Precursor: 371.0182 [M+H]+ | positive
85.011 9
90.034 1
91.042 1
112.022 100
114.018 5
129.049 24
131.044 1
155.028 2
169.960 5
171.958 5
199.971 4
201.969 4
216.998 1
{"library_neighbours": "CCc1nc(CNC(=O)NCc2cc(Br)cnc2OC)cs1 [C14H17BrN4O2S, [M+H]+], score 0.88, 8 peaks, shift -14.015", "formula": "C13H15BrN4O2S", "fragments": "199.971 C7H7BrNO+, 169.960 C6H5BrN+, 129.049 C5H9N2S+, 112.022 C5H6NS+", "smiles": "COc1ncc(Br)cc1CNC(=O)NC(C)c1cscn1", "name": "1-[(5-bromo-2-methoxypyridin-3-yl)methyl]-3-[1-(1,3-thiazol-4-yl)ethyl]urea", "instrument": "Bruker timsTOF Pro 2", "collision_energy": "20/40/60 eV combined", "ccs": "175.0"}
